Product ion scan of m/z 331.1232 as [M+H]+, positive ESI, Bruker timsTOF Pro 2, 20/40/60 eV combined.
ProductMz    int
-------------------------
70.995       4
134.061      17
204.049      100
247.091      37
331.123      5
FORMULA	C16H18N4O2S
RDBE	10
GROUPS	methoxy, tertiary amine, benzene ring, thiazole
SMILES	COc1cccc(-c2nc(CN(C)Cc3noc(C)n3)cs2)c1
